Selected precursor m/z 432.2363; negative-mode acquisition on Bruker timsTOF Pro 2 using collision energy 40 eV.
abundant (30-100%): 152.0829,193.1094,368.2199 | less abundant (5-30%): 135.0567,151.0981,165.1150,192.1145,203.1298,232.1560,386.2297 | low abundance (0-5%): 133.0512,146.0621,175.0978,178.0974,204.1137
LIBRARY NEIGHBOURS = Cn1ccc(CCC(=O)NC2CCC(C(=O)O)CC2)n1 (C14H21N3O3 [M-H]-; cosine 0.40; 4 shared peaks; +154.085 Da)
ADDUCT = [M+HCOO]-
CANDIDATE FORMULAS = C19H29N7O2 (-0.5 ppm), C12H34N7O5P (+5.7 ppm), C17H28F3N7 (+5.9 ppm); 40 CHNOPSFCl formulas within 10 ppm
FORMULA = C19H29N7O2
FRAGMENTS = 386.2297 C19H28N7O2-, 368.2199 C19H26N7O-, 203.1298 C11H15N4-, 193.1094 C9H13N4O-, 192.1145 C10H14N3O-, 165.1150 C8H13N4-, 152.0829 C7H10N3O-, 135.0567 C7H7N2O-
SMILES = CCN(C)c1cc(N2CC(O)CC2CNC(=O)CCc2nccn2C)ncn1
